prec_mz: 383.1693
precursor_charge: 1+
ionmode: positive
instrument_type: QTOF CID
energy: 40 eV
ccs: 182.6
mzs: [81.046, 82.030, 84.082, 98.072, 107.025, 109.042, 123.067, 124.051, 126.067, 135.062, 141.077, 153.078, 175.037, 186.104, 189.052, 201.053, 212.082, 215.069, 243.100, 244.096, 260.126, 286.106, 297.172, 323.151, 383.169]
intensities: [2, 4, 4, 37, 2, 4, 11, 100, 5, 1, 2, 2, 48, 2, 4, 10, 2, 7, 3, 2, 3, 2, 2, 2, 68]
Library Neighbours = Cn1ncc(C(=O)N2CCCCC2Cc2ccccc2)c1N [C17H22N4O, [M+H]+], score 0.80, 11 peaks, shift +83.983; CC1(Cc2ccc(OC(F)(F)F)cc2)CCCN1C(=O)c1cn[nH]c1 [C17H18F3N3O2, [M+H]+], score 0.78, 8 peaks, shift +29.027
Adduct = [M+H]+
Formula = C18H21F3N4O2
Fragments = 260.126 C13H17F3NO+, 215.069 C11H10F3O+, 201.053 C10H8F3O+, 189.052 C9H8F3O+, 175.037 C8H6F3O+, 98.072 C4H8N3+, 84.082 C5H10N+
Smiles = c1nn(C)c(N)c1C(=O)N1CCCC1(C)Cc1ccc(OC(F)(F)F)cc1
